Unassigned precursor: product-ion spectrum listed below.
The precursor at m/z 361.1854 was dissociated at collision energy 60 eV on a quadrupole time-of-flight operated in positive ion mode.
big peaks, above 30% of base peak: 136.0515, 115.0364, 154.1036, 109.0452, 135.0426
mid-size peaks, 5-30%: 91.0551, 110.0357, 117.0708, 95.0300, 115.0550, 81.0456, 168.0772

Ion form [M+H]+; neutral M computed as 361.1854 - 1.0073 = 360.1781.
Q: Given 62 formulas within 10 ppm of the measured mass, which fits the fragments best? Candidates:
C11H21FN10O3 -0.2 ppm, 100%
C16H23F3N4O2 +2.3 ppm, 100%
C16H26F2N4OS -3.9 ppm, 100%
C19H22F2N4O +5.4 ppm, 97%
The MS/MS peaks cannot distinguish C16H23F3N4O2 from C11H21FN10O3. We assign C16H23F3N4O2 (+2.3 ppm error, RDBE 6).
Working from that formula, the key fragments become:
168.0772 C7H10N3O2+, loss of C9H14F3N
135.0426 C6H6F3+, loss of C10H18N4O2
109.0452 C7H6F+, loss of C9H18F2N4O2
Give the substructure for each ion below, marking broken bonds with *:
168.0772 *C(=O)Nc1ccn(CCOC)n1
135.0426 *C(C(F)(F)F)C1(*)CCC1
Everything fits N-[1-(2-methoxyethyl)-1H-pyrazol-3-yl]-9-(trifluoromethyl)-6-azaspiro[3.5]nonane-6-carboxamide, C16H23F3N4O2, SMILES COCCn1ccc(NC(=O)N2CCC(C(F)(F)F)C3(CCC3)C2)n1.
